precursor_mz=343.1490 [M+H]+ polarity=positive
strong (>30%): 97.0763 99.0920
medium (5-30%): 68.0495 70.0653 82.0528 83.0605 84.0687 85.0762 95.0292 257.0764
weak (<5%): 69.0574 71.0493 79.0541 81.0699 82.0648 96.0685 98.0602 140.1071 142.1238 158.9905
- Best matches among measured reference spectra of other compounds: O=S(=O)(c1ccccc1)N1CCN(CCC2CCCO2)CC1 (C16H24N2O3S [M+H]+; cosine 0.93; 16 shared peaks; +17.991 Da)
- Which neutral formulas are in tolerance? C10H23ClN6O5 (-0.4 ppm), C16H23FN2O3S (+1.1 ppm), C15H28ClFO3S (-4.2 ppm); 62 CHNOPSFCl formulas within 10 ppm
- what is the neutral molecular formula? C16H23FN2O3S
- Assigned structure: O=S(=O)(c1ccc(F)cc1)N1CCN(CCC2CCCO2)CC1
- Known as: 1-(4-fluorobenzenesulfonyl)-4-[2-(oxolan-2-yl)ethyl]piperazine
- MS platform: Bruker timsTOF Pro 2
- CE: 60 eV
- Collision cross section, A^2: 179.0
